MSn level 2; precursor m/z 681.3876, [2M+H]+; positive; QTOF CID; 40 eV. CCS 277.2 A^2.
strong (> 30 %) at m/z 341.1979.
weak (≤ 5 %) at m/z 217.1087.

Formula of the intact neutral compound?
C19H24N4O2
Functional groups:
urea, benzene ring
Annotation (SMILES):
CC(C)CC1CC1c1nc(-c2ccc(N3CCCNC3=O)cc2)no1
What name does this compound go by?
rac-1-(4-{5-[(1R,2R)-2-(2-methylpropyl)cyclopropyl]-1,2,4-oxadiazol-3-yl}phenyl)-1,3-diazinan-2-one
